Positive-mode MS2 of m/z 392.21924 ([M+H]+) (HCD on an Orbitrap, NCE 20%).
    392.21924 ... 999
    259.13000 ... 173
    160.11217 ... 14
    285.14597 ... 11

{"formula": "C21H25N7O", "smiles": "c1ccc(CN2CCN(c3nc(N4CCOCC4)c4nccnc4n3)CC2)cc1"}
